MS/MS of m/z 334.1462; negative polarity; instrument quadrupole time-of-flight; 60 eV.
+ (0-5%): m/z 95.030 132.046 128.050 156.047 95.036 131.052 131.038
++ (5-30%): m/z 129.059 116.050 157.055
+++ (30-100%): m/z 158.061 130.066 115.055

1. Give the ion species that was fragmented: [M-H]-
2. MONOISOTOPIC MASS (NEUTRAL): 335.1533
3. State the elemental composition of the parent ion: C18H21FNO4-
4. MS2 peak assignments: 158.061 C10H8NO-; 130.066 C9H8N-; 129.059 C9H7N-; 116.050 C8H6N-; 115.055 C9H7-
5. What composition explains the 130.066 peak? C9H8N-
6. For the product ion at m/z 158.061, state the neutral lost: C8H13FO3
7. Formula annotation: C18H22FNO4
8. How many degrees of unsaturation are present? 8
9. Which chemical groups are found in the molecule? carboxylic acid; amide; benzene ring; aryl fluoride
10. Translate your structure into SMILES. C1CC(C(CNC(=O)C2(c3ccccc3F)CC2)C(=O)O)CCO1
